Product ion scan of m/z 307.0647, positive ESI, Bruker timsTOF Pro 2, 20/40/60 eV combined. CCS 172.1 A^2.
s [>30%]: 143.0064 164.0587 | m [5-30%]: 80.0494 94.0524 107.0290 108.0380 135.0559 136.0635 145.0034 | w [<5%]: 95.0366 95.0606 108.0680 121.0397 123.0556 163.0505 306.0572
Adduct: [M+H]+
Which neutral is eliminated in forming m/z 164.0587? C7H5ClF
Deduce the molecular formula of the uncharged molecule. C15H12ClFN2O2
Contained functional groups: lactam; aniline nitrogen; benzene ring; aryl fluoride; aryl chloride
What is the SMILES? O=C1COc2cc(NCc3ccc(F)c(Cl)c3)ccc2N1
